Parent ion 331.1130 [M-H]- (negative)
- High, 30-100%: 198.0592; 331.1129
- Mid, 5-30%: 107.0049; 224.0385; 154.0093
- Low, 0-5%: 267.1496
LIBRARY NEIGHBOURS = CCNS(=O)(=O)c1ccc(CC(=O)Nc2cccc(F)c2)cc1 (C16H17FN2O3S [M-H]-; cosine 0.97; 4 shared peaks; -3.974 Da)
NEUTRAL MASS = 332.1195
FORMULA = C17H20N2O3S
FRAGMENTS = 224.0385 C10H10NO3S-, 198.0592 C9H12NO2S-, 154.0093 C7H6O2S-, 107.0049 C2H5NO2S-
SMILES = CCNS(=O)(=O)c1ccc(CC(=O)Nc2ccccc2C)cc1
INSTRUMENT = Bruker timsTOF Pro 2
COLLISION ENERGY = 20 eV
CCS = 181.6
